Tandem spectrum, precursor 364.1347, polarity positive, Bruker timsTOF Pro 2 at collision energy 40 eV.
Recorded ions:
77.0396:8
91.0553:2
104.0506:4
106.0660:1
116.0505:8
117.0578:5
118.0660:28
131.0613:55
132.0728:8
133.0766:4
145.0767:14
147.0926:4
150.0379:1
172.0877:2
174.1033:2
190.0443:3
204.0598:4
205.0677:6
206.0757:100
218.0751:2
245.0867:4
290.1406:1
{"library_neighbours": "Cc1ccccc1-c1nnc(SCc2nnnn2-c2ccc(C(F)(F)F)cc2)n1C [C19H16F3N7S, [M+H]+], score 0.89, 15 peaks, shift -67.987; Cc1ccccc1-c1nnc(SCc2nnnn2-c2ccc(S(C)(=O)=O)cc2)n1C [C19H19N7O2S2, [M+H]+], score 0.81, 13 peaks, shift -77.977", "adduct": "[M+H]+", "candidate_formulas": "C18H17N7S (+2.2 ppm), C12H19F2N7O2S (-4.1 ppm), C16H20F3NO5 (-5.3 ppm); 91 CHNOPSFCl formulas within 10 ppm", "formula": "C18H17N7S", "fragments": "206.0757 C10H12N3S+; 205.0677 C10H11N3S+; 204.0598 C10H10N3S+; 77.0396 C6H5+", "diagnostic_ions": "77.0396 = phenyl", "smiles": "Cc1ccccc1-c1nnc(SCc2nnnn2-c2ccccc2)n1C"}
